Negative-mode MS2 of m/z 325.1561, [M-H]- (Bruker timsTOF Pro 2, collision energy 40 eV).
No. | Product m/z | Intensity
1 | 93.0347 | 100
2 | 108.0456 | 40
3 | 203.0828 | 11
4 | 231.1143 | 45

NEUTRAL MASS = 326.1630
FORMULA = C19H22N2O3
PRECURSOR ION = C19H21N2O3-
FRAGMENTS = 231.1143 C13H15N2O2-; 203.0828 C11H11N2O2-; 108.0456 C6H6NO-; 93.0347 C6H5O-
SMILES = Cc1cc(=O)c(C(=O)NC2CCCCC2Oc2ccccc2)c[nH]1
